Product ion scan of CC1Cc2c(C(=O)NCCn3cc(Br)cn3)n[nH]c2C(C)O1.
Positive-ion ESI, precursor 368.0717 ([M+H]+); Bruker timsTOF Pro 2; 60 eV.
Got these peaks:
strong (>30%): 134.072 [C7H8N3+] 135.056 [C7H7N2O+] 178.099 [C9H12N3O+]
medium (5-30%): 77.040 106.040 [C5H4N3+] 179.083 [C9H11N2O2+] 222.126 [C11H16N3O2+]
weak (<5%): 94.053 [C5H6N2+] 107.061 [C6H7N2+] 172.971 [C5H6BrN2+]
CCS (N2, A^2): 181.7
